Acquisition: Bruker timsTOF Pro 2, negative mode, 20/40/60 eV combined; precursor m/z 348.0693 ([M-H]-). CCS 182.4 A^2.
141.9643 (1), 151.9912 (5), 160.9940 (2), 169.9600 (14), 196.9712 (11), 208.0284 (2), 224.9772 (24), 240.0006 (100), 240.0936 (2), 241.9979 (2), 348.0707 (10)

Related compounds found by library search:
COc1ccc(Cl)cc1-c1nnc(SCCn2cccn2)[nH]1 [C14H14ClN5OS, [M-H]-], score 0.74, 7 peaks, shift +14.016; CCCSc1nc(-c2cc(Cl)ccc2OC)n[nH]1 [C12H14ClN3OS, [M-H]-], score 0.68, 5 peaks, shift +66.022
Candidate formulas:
C15H22Cl2NO2P (+0.2 ppm), C15H16ClN5OS (+0.5 ppm), C11H17FN5O3PS (-2.3 ppm), C9H21Cl2N5O3S (+6.8 ppm), C10H18F2NO8P (+7.9 ppm); 101 CHNOPSFCl formulas within 10 ppm
Based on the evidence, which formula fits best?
C15H16ClN5OS
Which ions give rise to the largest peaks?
240.0006 C9H7ClN3OS-; 224.9772 C8H4ClN3OS-
Unsaturation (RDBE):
10
2D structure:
COc1ccc(Cl)cc1-c1nnc(SCCc2ccnn2C)[nH]1
Compound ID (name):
3-(5-chloro-2-methoxyphenyl)-5-{[2-(1-methyl-1H-pyrazol-5-yl)ethyl]sulfanyl}-4H-1,2,4-triazole
